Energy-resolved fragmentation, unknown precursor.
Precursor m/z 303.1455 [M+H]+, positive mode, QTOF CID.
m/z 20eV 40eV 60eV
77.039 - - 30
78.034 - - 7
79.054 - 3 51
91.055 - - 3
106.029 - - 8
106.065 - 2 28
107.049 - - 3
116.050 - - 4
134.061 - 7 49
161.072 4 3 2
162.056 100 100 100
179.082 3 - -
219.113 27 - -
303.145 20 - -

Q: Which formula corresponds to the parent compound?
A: C15H18N4O3
Q: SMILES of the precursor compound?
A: Cc1noc(C(C)(C)NC(=O)c2cc3c([nH]c2=O)CCC3)n1
